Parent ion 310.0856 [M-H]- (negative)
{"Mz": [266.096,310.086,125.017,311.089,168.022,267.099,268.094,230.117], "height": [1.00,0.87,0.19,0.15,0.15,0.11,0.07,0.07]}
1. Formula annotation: C15H18ClNO4
2. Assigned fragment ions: 266.096 C14H17ClNO2-; 230.117 C14H16NO2-; 168.022 C8H7ClNO-; 125.017 C7H6Cl-
3. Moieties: carboxylic acid; amide; benzene ring; aryl chloride
4. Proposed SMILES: Cc1cc(C(=O)NC(C(=O)O)C2CCOCC2)ccc1Cl
5. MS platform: Bruker timsTOF Pro 2
6. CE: stepped 20/40/60 eV
7. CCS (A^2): 178.8
